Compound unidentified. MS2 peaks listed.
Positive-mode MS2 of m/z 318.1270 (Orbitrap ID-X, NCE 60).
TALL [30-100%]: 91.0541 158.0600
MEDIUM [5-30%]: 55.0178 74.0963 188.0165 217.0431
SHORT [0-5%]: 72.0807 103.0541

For [M+H]+ the neutral molecule weighs 318.1270 - 1.0073 = 317.1197.
24 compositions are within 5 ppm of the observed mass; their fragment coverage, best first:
C16H19N3O2S -0.2 ppm, 100%
C9H16FN9OS +4.6 ppm, 100%
C18H20ClNO2 +4.6 ppm, 92%
Coverage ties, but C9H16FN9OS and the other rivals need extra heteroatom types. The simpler C16H19N3O2S is right (-0.2 ppm; RDBE 9).
Consistent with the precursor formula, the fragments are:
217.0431 C11H9N2OS+, loss of C5H11NO
188.0165 C10H6NOS+, loss of C6H14N2O
74.0963 C4H12N+, loss of C12H8N2O2S
72.0807 C4H10N+, loss of C12H10N2O2S
55.0178 C3H3O+, loss of C13H17N3OS
Putative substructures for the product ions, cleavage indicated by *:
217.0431 *CSc1nc(=O)cc(-c2ccccc2)[nH]1
74.0963 *N(CC)CC
72.0807 *N(CC)CC
Verdict: CCN(CC)C(=O)CSc1nc(=O)cc(-c2ccccc2)[nH]1 (formula C16H19N3O2S).
